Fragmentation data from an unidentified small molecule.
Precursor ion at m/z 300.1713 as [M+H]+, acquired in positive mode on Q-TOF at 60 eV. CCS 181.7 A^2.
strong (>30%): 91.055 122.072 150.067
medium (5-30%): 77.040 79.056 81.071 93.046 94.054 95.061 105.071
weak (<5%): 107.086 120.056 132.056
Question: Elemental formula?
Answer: C17H21N3O2
Question: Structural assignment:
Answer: O=C1CN(C(=O)C2CC2C2CCCCC2)c2ccncc2N1
